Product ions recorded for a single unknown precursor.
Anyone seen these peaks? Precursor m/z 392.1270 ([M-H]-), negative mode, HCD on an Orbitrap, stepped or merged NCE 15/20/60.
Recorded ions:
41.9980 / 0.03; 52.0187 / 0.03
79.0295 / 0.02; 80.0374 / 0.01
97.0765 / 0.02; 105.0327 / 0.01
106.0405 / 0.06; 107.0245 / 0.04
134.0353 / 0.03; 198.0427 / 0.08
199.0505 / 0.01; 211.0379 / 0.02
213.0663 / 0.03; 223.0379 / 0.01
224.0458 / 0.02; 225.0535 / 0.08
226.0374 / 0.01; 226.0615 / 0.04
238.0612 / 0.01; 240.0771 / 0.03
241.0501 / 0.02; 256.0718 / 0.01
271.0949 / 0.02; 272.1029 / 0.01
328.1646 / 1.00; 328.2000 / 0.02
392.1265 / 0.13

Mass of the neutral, [M-H]- basis: 392.1270 + 1.0073 = 393.1343 Da
At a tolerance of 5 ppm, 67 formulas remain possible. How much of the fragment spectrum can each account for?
C12H24N7O4PS -1.4 ppm, 92%
C13H24ClN7O3S -1.8 ppm, 97%
C14H27F3NO4PS -2.0 ppm, 65%
C10H27N5O7S2 -2.3 ppm, 86%
C18H23N3O5S -4.0 ppm, 98%
Fragment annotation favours C18H23N3O5S, with a -4.0 ppm error and RDBE of 9.
My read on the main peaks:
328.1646 C18H22N3O3-, loss of sulfur dioxide (O2S)
240.0771 C13H10N3O2-, loss of C5H12O3S
226.0615 C12H8N3O2-, loss of C6H14O3S
Parts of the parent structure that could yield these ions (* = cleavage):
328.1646 *Cc1nn(C(C)(C)C)c(NC(=O)c2cccc(OC)c2OC)c1C*
Formula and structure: C18H23N3O5S; COc1cccc(C(=O)Nc2c3c(nn2C(C)(C)C)CS(=O)(=O)C3)c1OC
